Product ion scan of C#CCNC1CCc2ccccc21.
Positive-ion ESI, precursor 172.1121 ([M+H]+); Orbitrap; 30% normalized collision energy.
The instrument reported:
strong (>30%): 117.0694
medium (5-30%): 56.0492 115.0539
